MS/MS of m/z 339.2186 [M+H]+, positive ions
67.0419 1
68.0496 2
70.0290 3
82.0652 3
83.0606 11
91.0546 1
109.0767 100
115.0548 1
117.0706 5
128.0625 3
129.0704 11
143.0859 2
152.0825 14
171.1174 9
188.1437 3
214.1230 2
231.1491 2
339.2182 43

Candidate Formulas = C20H26N4O (+2.0 ppm), C10H24F2N10O (+3.1 ppm), C20H34S2 (+3.3 ppm), C15H32FN2O3P (-6.3 ppm), C17H32F2O2S (+6.6 ppm); 25 CHNOPSFCl formulas within 10 ppm
Formula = C20H26N4O
Rdbe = 10
Groups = urea, benzene ring, pyrazole
Smiles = CC(NC(=O)NCC1CC12CCCc1ccccc12)c1cnn(C)c1
Instrument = Bruker timsTOF Pro 2
Collision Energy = 20/40/60 eV combined
Ccs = 174.8
